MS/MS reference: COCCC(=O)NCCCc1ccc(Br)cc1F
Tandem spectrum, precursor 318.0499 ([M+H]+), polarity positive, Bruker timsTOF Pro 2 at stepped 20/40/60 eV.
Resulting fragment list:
m=108.038 h=71 <C7H5F+>
m=135.061 h=57 <C9H8F+>
m=136.069 h=52 <C9H9F+>
m=186.956 h=1000 <C7H5BrF+>
m=214.987 h=50 <C9H9BrF+>
m=232.014 h=786 <C9H12BrFN+>
m=286.024 h=147 <C12H14BrFNO+>
m=318.050 h=233 <C13H18BrFNO2+>
CCS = 160.4
